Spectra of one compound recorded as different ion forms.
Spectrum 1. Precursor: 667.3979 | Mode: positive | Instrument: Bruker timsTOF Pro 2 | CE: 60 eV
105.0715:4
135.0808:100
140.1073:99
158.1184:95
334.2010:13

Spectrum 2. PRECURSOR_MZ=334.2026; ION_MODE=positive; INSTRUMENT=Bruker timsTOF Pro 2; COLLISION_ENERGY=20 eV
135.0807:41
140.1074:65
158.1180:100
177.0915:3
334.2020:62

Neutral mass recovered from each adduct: 333.1953 from 667.3979 as [2M+H]+; 333.1953 from 334.2026 as [M+H]+.
{"formula": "C19H27NO4", "fragments": "from the [M+H]+ precursor, 177.0915 C11H13O2+; 158.1180 C8H16NO2+; 140.1074 C8H14NO+; 135.0807 C9H11O+", "smiles": "COc1ccccc1C(C)CC(=O)N1CCCCC1CCC(=O)O"}
